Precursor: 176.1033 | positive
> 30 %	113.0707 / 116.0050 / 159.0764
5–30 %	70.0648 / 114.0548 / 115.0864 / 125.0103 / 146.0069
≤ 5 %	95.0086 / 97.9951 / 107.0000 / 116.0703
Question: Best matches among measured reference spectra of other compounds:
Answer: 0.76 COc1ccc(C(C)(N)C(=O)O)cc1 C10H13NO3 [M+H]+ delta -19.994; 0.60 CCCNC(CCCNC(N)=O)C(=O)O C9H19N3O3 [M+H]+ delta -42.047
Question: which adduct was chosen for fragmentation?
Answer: [M+H]+
Question: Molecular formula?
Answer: C6H13N3O3
Question: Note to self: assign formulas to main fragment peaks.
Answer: 159.0764 C6H11N2O3+; 113.0707 C5H9N2O+; 70.0648 C4H8N+
Question: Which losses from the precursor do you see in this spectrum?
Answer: H3N (ammonia) to 159.0764
Question: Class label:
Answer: Organic acids and derivatives > Carboxylic acids and derivatives > Amino acids, peptides, and analogues
Question: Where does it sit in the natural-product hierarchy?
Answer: Amino acids and Peptides; Small peptides; Aminoacids
Question: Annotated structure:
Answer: NC(=O)NCCCC(N)C(=O)O
Question: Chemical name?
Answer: citrulline
Question: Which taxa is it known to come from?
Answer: Caenorhabditis elegans, Homo sapiens, Escherichia coli, Allium sativum and 1 more
Question: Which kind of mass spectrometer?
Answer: Orbitrap ID-X
Question: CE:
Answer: NCE 20%
